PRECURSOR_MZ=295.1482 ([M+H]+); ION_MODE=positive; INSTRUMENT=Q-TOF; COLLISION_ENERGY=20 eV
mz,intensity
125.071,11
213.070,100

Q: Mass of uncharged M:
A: 294.1402
Q: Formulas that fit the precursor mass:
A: C23H18 (+0.2 ppm), C15H22N2O2S (+2.5 ppm), C11H22N2O7 (-6.0 ppm); 24 CHNOPSFCl formulas within 10 ppm
Q: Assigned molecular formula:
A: C15H22N2O2S
Q: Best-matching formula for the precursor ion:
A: C15H23N2O2S+
Q: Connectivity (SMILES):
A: CSCC(=O)NCc1ccnc(OC2CCCCC2)c1
